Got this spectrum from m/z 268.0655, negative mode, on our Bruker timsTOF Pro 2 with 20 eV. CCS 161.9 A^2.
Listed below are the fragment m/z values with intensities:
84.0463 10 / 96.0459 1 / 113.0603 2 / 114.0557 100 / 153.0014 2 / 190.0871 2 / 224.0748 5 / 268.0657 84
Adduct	[M-H]-
Candidate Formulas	C12H15NO4S (+2.2 ppm), C13H11N5S (-2.7 ppm), C10H17F2NOS2 (+3.0 ppm), C14H17Cl2N (-3.8 ppm); 22 CHNOPSFCl formulas within 10 ppm
Formula	C12H15NO4S
Fragments	224.0748 C11H14NO2S-; 114.0557 C5H8NO2-; 84.0463 C4H6NO-
Rdbe	6
Groups	carboxylic acid; amide; thiophene
Smiles	O=C(O)CC(NC(=O)C1CCCO1)c1cccs1
Name	3-[(oxolan-2-yl)formamido]-3-(thiophen-2-yl)propanoic acid
